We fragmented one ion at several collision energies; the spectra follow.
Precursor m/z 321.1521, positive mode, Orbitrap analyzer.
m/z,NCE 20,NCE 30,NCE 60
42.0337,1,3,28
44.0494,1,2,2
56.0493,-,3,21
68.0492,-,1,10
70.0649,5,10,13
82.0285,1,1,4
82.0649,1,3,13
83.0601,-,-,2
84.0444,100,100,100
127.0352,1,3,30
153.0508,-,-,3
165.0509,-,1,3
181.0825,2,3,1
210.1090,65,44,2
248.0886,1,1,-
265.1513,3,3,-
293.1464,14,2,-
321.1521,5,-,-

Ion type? [M+H]+. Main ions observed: 210.1090 C12H14F2N+; 127.0352 C7H5F2+; 84.0444 C4H6NO+; 82.0649 C5H8N+; 70.0649 C4H8N+; 56.0493 C3H6N+; 42.0337 C2H4N+. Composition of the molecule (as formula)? C16H18F2N4O. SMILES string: Cn1cc(C(=O)N2CCC(Cc3ccc(F)c(F)c3)CC2)nn1.
